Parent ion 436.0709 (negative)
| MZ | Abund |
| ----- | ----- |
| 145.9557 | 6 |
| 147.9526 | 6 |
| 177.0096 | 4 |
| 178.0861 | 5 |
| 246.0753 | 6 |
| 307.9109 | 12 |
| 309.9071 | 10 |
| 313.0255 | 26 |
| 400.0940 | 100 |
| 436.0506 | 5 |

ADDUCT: [M+Cl]-
CANDIDATE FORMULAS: C22H15N3O5 (+0.8 ppm), C19H19ClF3NO3 (+2.4 ppm), C21H20ClNO5 (-3.7 ppm); 89 CHNOPSFCl formulas within 5 ppm
FORMULA: C21H20ClNO5
FRAGMENTS: 400.0940 C21H19ClNO5-; 313.0255 C17H10ClO4-; 246.0753 C13H12NO4-
CLASS: Flavonoids / Flavones
SMILES: CN1CCC(c2c(O)cc(O)c3c(=O)cc(-c4ccccc4Cl)oc23)C1CO
NAME: riviciclib
INSTRUMENT: Orbitrap ID-X
COLLISION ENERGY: stepped or merged NCE 20/45/60
